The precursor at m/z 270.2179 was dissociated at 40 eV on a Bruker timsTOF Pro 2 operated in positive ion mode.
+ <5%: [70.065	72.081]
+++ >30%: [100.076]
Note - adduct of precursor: [M+H]+. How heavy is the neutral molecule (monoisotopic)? 269.2103. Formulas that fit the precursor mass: C14H27N3O2 (+1.1 ppm), C7H24FN9O (+6.8 ppm). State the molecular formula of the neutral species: C14H27N3O2. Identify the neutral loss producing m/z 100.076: C9H18N2O. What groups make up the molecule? amide, tertiary amine, piperazine, morpholine. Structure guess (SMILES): N1(C(=O)CN2CCOCC2)CCN(CC(C)C)CC1. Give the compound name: 1-[4-(2-methylpropyl)piperazin-1-yl]-2-(morpholin-4-yl)ethan-1-one.
